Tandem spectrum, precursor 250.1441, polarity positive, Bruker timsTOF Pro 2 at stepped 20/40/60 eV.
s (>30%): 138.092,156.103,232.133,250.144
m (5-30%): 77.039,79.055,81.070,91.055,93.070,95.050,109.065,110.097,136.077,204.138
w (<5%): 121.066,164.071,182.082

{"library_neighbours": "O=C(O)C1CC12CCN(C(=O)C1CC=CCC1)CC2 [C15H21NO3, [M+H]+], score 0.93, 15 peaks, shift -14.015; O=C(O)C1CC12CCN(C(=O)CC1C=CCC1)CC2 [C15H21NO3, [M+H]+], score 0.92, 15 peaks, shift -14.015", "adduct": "[M+H]+", "neutral_mass": "249.1365", "candidate_formulas": "C14H19NO3 (+1.3 ppm), C12H21F2NS (+2.2 ppm), C9H20ClN5O (+4.8 ppm); 8 CHNOPSFCl formulas within 10 ppm", "formula": "C14H19NO3", "fragments": "232.133 C14H18NO2+, 156.103 C8H14NO2+, 138.092 C8H12NO+", "smiles": "C1C=CCC1C(=O)N1CCC2(CC1)CC2C(=O)O"}
